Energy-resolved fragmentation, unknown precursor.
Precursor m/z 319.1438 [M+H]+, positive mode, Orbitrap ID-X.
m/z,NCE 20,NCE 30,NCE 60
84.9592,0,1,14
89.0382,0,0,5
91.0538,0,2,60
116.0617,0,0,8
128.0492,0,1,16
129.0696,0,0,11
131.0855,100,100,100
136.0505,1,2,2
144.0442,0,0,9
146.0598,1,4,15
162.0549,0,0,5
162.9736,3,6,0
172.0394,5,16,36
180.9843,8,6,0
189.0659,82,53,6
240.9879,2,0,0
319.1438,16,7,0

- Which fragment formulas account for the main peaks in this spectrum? 189.0659 C10H9N2O2+; 172.0394 C10H6NO2+; 146.0598 C9H8NO+; 131.0855 C10H11+; 129.0696 C10H9+; 128.0492 C9H6N+; 91.0538 C7H7+
- MolecularFormula: C20H18N2O2
- Putative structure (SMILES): CC1Cc2ccccc2C1NC(=O)c1c[nH]c(=O)c2ccccc12
